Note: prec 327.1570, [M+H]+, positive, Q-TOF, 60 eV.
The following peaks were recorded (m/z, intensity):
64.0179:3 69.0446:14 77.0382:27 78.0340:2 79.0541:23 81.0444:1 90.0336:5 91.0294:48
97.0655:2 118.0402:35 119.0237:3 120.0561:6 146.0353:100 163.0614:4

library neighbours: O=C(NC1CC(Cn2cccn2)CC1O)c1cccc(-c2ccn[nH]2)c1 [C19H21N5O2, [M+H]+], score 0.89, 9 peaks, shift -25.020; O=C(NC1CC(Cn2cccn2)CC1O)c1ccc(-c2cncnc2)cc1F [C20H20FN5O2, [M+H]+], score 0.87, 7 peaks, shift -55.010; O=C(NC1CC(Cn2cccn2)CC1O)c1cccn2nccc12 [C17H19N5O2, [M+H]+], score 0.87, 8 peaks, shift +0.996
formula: C16H18N6O2
smiles: c12ccc(C(=O)NC3CC(Cn4cccn4)CC3O)cn1ncn2
